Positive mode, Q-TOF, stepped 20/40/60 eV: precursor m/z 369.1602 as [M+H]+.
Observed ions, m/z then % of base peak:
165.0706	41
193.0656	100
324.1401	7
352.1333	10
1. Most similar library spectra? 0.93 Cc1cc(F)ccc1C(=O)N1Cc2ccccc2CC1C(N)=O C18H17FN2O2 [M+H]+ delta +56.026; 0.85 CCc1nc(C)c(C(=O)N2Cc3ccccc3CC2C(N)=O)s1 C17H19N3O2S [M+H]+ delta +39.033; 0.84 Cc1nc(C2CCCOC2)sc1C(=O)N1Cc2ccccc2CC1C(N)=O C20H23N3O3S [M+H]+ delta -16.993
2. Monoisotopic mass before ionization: 368.1525
3. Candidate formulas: C24H20N2O2 (+1.2 ppm), C17H25FN4S2 (+6.7 ppm), C18H25ClN2O4 (+7.2 ppm), C13H20N8O5 (-7.4 ppm); 82 CHNOPSFCl formulas within 10 ppm
4. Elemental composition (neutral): C24H20N2O2
5. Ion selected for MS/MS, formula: C24H21N2O2+
6. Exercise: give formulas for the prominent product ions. 352.1333 C24H18NO2+; 324.1401 C23H18NO+; 193.0656 C14H9O+; 165.0706 C13H9+
7. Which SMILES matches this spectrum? NC(=O)C1Cc2ccccc2CN1C(=O)c1ccc2c(c1)-c1ccccc1C2
